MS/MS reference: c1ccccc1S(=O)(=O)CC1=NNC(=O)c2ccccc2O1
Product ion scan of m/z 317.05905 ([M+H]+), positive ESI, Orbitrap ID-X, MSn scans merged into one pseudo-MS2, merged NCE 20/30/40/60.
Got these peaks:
     peak_mz    Intensity          ion
======================================
    65.03844           33        C5H5+
    78.04632            3        C6H6+
    91.05399            4
    93.03334            7       C6H5O+
   111.04387            5
   119.04887            3
   121.02823          100      C7H5O2+
   147.04380            4
   148.06287            6     C8H8N2O+
   176.05795           65    C9H8N2O2+
   191.04493            3
   317.05899           29 C15H13N2O4S+
